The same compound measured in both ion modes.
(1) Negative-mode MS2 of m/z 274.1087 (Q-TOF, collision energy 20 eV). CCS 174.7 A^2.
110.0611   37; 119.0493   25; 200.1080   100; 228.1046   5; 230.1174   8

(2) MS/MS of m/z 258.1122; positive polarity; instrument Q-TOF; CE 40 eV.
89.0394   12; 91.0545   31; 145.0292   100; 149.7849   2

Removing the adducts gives 275.1160 from 274.1087 as [M-H]-; 275.1155 from 258.1122 as [M+H-H2O]+.
Which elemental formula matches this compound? C15H17NO4
Annotated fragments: from the [M-H]- precursor, 230.1174 C14H16NO2-, 228.1046 C14H14NO2-, 200.1080 C13H14NO-, 119.0493 C8H7O-, 110.0611 C6H8NO-
Identify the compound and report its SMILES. COc1ccc(CNC(=O)C2CC=CC2)cc1C(=O)O
